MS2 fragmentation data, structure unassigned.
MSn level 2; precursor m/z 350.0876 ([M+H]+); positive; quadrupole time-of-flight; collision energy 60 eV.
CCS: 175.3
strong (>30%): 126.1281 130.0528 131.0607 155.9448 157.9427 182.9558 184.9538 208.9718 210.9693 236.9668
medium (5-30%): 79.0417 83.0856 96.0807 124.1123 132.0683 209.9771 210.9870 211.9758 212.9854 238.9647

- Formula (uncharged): C16H20BrN3O
- Tentative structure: CC1CC(C)CN(Cc2cc(=O)n3cc(Br)ccc3n2)C1
